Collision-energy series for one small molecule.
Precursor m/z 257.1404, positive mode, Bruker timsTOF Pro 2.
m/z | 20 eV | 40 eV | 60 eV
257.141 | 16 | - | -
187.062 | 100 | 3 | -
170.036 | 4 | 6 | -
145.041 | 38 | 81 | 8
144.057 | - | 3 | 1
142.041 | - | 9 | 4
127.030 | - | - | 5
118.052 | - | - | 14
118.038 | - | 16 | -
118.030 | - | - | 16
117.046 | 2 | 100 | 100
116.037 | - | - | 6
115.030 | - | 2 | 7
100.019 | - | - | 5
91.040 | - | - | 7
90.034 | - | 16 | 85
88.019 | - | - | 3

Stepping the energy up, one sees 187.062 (C9H7N4O+) lose its lead to 117.046 (C7H5N2+).
adduct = [M+H]+
fragments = 187.062 C9H7N4O+, 145.041 C8H5N2O+, 117.046 C7H5N2+, 90.034 C6H4N+
formula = C14H16N4O
smiles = CCC(C)(C)c1noc(-c2ccc(C#N)nc2C)n1
